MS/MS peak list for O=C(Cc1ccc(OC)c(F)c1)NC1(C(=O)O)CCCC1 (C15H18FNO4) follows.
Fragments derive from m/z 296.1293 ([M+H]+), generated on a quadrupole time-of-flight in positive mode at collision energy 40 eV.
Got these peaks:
mz = 77.039 | i = 26 | annotation = C6H5+ / mz = 84.081 | i = 583 | annotation = C5H10N+ / mz = 105.034 | i = 34 / mz = 130.087 | i = 55 | annotation = C6H12NO2+ / mz = 139.056 | i = 1000 | annotation = C8H8FO+
CCS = 164.3
